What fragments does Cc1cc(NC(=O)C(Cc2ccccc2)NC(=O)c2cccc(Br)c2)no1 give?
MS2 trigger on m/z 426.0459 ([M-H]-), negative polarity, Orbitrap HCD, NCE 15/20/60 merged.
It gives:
mz,intensity
78.9181,100
384.0329,68
97.0399,46
96.0195,33
327.9957,20
236.9651,18
426.0437,13
235.9574,7
292.9786,7
96.0318,6
82.0290,4
41.9980,4
228.0763,4
227.0810,3
82.0165,3
